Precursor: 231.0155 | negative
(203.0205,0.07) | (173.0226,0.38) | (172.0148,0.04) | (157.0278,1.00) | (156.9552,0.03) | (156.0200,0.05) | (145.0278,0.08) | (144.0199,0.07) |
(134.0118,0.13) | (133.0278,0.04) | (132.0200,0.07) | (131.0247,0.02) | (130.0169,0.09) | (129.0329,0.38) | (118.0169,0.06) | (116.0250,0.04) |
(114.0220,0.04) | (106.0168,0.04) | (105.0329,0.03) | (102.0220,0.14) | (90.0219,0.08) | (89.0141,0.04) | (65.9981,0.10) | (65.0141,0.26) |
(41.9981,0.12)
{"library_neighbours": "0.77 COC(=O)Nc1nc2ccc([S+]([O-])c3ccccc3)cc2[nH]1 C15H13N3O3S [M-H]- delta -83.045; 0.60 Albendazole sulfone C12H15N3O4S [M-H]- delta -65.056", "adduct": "[M-H]-", "formula": "C9H4N4O4", "precursor_ion": "C9H3N4O4-", "class": "Diazanaphthalenes / Benzodiazines", "groups": "nitrile, nitro, benzene ring", "name": "CNQX", "smiles": "N#Cc1cc2[nH]c(=O)c(=O)[nH]c2cc1[N+](=O)[O-]", "instrument": "Orbitrap ID-X", "collision_energy": "NCE 60%"}
